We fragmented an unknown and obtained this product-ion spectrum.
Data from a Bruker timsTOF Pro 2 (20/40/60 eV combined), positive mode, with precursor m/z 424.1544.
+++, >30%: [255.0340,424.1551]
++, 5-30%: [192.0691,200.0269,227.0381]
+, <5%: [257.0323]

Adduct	[M+H]+
Neutral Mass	423.1462
Precursor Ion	C22H23ClN5O2+
Fragments	255.0340 C14H8ClN2O+; 227.0381 C13H8ClN2+; 192.0691 C13H8N2+
Formula	C22H22ClN5O2
Rdbe	14
Groups	amide, urea, benzene ring, piperidine, imidazole, aryl chloride
Smiles	O=C(c1ccc2ncn(-c3ccc(Cl)cc3)c2c1)N1CCCC(N2CCNC2=O)C1
Name	1-{1-[1-(4-chlorophenyl)-1H-1,3-benzodiazole-6-carbonyl]piperidin-3-yl}imidazolidin-2-one
